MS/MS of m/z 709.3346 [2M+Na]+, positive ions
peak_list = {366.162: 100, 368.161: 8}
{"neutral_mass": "343.1718", "formula": "C19H25N3OS", "fragments": "366.162 C19H25N3NaOS+", "instrument": "Bruker timsTOF Pro 2", "collision_energy": "20 eV", "ccs": "269.3"}
